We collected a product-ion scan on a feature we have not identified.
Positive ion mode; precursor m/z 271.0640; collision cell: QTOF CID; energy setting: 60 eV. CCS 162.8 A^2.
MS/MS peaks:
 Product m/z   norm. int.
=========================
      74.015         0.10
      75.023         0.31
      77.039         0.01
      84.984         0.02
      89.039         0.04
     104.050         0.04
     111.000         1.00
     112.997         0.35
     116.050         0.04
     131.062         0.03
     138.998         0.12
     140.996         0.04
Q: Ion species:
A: [M+H]+
Q: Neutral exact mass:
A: 270.0560
Q: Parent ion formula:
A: C15H12ClN2O+
Q: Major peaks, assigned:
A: 116.050 C8H6N+; 111.000 C6H4Cl+; 104.050 C7H6N+; 89.039 C7H5+; 75.023 C6H3+; 74.015 C6H2+
Q: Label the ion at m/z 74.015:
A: C6H2+
Q: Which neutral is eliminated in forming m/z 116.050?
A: C7H6ClNO
Q: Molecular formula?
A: C15H11ClN2O
Q: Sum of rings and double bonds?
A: 11
Q: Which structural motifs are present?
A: amide, benzene ring, indole, aryl chloride
Q: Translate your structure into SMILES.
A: O=C(Nc1ccc2[nH]ccc2c1)c1cccc(Cl)c1
